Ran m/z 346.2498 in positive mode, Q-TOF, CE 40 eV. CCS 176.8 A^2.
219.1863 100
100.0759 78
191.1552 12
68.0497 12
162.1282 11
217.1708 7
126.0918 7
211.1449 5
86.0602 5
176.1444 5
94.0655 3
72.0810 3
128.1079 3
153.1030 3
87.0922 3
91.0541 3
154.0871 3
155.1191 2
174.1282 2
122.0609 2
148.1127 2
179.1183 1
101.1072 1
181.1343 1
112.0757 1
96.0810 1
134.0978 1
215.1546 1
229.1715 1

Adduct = [M+H]+
Formula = C20H31N3O2
Smiles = COC1CNC(C(=O)N2CCCN(CCCc3ccccc3)CC2)C1
